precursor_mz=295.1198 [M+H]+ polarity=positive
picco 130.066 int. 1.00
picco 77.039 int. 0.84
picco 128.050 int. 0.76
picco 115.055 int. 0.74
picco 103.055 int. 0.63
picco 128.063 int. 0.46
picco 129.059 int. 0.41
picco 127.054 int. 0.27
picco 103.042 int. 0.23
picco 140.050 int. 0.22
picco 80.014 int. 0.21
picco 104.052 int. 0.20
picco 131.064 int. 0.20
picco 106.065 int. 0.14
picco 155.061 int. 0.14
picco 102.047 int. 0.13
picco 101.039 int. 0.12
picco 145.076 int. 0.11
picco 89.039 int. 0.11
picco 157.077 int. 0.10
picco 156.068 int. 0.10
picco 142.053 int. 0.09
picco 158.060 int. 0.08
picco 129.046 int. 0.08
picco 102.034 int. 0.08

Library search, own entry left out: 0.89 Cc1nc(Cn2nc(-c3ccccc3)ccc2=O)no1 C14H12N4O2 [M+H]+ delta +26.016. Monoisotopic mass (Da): 294.1117. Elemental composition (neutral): C16H14N4O2. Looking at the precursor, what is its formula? C16H15N4O2+. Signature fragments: 77.039 = phenyl. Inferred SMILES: O=c1ccc(-c2ccccc2)nn1Cc1noc(C2CC2)n1. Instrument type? Bruker timsTOF Pro 2. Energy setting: 60 eV. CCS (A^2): 169.2.
